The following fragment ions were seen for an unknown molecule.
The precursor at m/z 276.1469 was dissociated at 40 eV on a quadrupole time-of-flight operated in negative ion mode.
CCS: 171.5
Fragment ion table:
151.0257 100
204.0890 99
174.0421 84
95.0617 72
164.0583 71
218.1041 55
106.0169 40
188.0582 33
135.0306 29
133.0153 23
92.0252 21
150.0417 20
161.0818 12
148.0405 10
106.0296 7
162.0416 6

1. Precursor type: [M-H]-
2. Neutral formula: C13H19N5O2
3. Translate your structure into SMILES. CCC1CN(c2nc(=O)c3cn[nH]c3[nH]2)CC(CC)O1
4. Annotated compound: 6-(2,6-diethylmorpholin-4-yl)-1H,4H,7H-pyrazolo[3,4-d]pyrimidin-4-one
